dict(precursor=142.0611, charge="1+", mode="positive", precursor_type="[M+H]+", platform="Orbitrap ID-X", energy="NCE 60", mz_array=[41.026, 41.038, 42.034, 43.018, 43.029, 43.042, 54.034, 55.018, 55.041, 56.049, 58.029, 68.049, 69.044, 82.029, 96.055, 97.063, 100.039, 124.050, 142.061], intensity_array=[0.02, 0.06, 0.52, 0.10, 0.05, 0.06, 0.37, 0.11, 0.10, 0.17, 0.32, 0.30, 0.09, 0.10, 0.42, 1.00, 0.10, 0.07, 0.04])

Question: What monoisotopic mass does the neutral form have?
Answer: 141.0538
Question: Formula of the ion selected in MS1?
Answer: C5H8N3O2+
Question: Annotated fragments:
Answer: 124.050 C5H6N3O+; 97.063 C4H7N3+; 96.055 C4H6N3+; 43.018 C2H3O+
Question: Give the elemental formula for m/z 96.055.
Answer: C4H6N3+
Question: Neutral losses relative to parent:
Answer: H2O (water) to 124.050, CH2O2 (formic acid (or H2O + CO)) to 96.055
Question: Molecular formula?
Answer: C5H7N3O2
Question: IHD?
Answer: 4
Question: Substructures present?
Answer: carboxylic acid
Question: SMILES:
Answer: Cn1nncc1CC(=O)O
